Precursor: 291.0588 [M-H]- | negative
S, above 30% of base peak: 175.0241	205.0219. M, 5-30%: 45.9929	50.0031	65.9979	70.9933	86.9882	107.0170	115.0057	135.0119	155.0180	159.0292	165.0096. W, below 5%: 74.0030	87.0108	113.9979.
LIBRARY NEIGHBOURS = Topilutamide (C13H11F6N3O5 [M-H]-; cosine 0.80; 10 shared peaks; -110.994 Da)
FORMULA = C11H11F3N2O4
PRECURSOR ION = C11H10F3N2O4-
FRAGMENTS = 65.9979 C3NO-; 50.0031 C3N-; 45.9929 NO2-
CLASS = Benzene and substituted derivatives / Trifluoromethylbenzenes
NAME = Hydroxyflutamide
SMILES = CC(C)(O)C(=O)Nc1ccc([N+](=O)[O-])c(C(F)(F)F)c1
INSTRUMENT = Orbitrap ID-X
COLLISION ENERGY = 60% (normalized)
